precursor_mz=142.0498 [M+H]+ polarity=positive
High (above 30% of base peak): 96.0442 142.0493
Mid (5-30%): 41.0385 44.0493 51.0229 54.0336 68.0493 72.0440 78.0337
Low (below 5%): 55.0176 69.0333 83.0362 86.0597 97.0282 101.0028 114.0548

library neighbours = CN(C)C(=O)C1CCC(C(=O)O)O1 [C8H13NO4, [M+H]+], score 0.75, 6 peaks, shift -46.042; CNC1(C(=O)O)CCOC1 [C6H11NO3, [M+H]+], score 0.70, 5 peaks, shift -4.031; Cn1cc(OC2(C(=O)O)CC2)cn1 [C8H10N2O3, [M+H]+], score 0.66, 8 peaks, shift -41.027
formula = C6H7NO3
smiles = O=C(O)CCc1cnco1
name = 3-(1,3-oxazol-5-yl)propanoic acid
instrument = Orbitrap ID-X, MSn scans merged into one pseudo-MS2
collision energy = stepped or merged NCE 20/30/40/60
